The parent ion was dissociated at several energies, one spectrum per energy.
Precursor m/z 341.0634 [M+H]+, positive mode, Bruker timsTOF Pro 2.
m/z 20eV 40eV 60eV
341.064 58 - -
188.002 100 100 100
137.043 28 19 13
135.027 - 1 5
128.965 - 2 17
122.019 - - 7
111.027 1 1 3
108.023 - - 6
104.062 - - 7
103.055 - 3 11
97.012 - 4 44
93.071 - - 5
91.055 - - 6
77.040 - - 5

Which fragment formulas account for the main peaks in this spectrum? 188.002 C6H6NO4S+, 137.043 C8H9S+, 128.965 C4HO3S+, 97.012 C5H5S+. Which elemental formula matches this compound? C14H16N2O4S2. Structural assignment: Cc1oc(S(N)(=O)=O)cc1C(=O)N1CCc2sccc2C1C.
